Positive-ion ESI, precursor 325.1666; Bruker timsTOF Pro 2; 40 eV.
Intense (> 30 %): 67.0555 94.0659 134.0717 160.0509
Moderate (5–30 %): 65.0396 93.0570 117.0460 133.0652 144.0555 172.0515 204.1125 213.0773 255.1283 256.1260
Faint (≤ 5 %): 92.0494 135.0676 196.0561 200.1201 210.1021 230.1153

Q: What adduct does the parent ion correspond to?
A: [M+H]+
Q: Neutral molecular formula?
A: C18H20N4O2
Q: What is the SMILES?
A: CC(C)C(=O)Nc1cccc(-c2noc(C3(C#N)CCCC3)n2)c1
